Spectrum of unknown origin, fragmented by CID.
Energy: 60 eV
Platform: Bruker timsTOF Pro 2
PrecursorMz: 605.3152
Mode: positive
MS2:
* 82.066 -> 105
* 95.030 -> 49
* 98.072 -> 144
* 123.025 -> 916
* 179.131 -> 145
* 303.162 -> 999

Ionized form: [2M+H]+
Assigned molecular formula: C16H19FN4O
Q: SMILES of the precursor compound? CCn1cnnc1C1CCN(C(=O)c2cccc(F)c2)CC1
